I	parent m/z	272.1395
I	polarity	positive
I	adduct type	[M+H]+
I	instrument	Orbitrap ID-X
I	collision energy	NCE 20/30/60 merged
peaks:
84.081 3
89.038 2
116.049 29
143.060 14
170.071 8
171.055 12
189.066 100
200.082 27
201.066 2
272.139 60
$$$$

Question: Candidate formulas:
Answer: C15H17N3O2 (+0.5 ppm), C10H20F3N3S (-2.9 ppm), C9H23Cl2N5 (-3.1 ppm); 9 CHNOPSFCl formulas within 5 ppm
Question: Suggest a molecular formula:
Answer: C15H17N3O2
Question: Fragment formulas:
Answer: 200.082 C11H10N3O+, 171.055 C10H7N2O+, 170.071 C10H8N3+, 143.060 C9H7N2+, 84.081 C5H10N+
Question: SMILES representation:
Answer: n1cc(C(=O)NCC2(C)COC2)[nH]c1-c1ccccc1
